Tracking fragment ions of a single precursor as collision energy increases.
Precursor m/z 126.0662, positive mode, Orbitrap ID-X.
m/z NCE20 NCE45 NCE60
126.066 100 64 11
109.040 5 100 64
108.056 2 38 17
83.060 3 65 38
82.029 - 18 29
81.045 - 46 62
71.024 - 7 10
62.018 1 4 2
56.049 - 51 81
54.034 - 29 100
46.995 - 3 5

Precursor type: [M+H]+. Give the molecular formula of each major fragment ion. 109.040 C5H5N2O+, 108.056 C5H6N3+, 83.060 C4H7N2+, 81.045 C4H5N2+. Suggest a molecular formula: C5H7N3O. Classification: Pyrimidines and pyrimidine derivatives. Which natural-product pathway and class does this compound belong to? Alkaloids > Pseudoalkaloids > pteridine alkaloids. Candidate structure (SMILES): Cc1cnc(=O)[nH]c1N. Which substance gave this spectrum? 5-Methylcytosine.
